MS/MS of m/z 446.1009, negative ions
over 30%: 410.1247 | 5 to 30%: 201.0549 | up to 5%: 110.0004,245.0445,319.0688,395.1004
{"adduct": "[M+Cl]-", "candidate_formulas": "C22H21NO7 (-0.7 ppm), C15H30Cl2F2NO3P (+1.6 ppm), C18H23ClFN5OS (+4.6 ppm); 82 CHNOPSFCl formulas within 5 ppm", "formula": "C22H21NO7", "fragments": "410.1247 C22H20NO7-; 201.0549 C12H9O3-", "neutral_losses": "ClH (hydrogen chloride) to 410.1247", "smiles": "c1cccc(COc2coc(C(=O)Nc3cc(OC)c(OC)c(OC)c3)cc2=O)c1", "instrument": "Orbitrap ID-X", "collision_energy": "NCE 20"}
